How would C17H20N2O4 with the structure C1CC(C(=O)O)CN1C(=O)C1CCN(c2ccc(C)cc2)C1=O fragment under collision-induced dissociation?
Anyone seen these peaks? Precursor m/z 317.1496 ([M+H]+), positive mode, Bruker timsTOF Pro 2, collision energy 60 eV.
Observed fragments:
strong (>30%): 91.054 [C7H7+] 117.058 [C8H7N+] 118.065 [C8H8N+] 130.066 [C9H8N+] 131.073 [C9H9N+] 146.097 [C10H12N+] 174.092 [C11H12NO+] 202.087 [C12H12NO2+]
medium (5-30%): 98.060 [C5H8NO+] 120.081 [C8H10N+] 132.045 [C8H6NO+] 146.060 [C9H8NO+]
Ion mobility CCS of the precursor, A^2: 176.3
